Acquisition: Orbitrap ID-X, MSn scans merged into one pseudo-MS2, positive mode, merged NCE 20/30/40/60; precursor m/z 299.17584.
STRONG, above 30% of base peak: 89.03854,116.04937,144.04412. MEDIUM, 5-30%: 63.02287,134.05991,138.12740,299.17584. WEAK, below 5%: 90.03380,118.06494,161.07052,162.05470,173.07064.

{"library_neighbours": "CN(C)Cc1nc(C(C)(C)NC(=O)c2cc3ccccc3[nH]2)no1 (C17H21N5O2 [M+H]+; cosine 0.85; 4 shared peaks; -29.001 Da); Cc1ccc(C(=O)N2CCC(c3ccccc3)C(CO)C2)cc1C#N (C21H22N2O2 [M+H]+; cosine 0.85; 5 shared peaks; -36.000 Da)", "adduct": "[M+H]+", "neutral_mass": "298.1681", "candidate_formulas": "C9H24FN6O2P (+1.1 ppm), C18H22N2O2 (+1.5 ppm), C8H20F2N8O2 (+2.8 ppm); 14 CHNOPSFCl formulas within 5 ppm", "formula": "C18H22N2O2", "fragments": "144.04412 C9H6NO+, 138.12740 C9H16N+, 134.05991 C8H8NO+, 116.04937 C8H6N+, 63.02287 C5H3+", "rdbe": "9", "smiles": "O=C(NCC1CCOC2(CCC2)C1)c1cc2ccccn2c1"}
